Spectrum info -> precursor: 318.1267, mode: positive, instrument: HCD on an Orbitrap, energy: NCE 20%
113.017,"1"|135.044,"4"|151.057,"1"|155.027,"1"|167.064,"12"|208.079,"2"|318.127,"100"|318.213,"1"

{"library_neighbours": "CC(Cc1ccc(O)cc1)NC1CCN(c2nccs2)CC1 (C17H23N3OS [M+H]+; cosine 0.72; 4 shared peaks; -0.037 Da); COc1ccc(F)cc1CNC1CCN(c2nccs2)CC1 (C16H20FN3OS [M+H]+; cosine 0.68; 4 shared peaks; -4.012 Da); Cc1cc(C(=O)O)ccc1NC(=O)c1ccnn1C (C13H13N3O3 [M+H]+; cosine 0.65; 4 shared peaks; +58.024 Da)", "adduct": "[M+H]+", "neutral_mass": "317.1198", "formula": "C16H19N3O2S", "fragments": "167.064 C8H11N2S+, 135.044 C8H7O2+", "rdbe": "9", "smiles": "C(=O)(NCC1CCCN1c1nccs1)c1cccc(OC)c1"}
